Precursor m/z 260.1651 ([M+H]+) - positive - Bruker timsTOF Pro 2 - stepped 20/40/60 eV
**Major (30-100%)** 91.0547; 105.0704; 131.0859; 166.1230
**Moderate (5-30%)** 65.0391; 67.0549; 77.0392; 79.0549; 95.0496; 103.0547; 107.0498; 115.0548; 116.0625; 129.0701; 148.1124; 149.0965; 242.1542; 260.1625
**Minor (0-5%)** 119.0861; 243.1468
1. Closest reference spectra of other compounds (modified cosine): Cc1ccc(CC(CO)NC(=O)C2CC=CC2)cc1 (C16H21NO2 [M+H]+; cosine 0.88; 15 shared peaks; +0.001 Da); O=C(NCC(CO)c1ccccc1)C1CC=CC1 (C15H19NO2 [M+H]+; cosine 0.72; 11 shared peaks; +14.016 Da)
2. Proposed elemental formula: C16H21NO2
3. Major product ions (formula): 242.1542 C16H20NO+; 166.1230 C10H16NO+; 149.0965 C10H13O+; 148.1124 C10H14N+; 131.0859 C10H11+; 105.0704 C8H9+; 91.0547 C7H7+; 67.0549 C5H7+
4. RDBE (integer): 7
5. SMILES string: CC(c1ccccc1)C(CO)NC(=O)C1CC=CC1
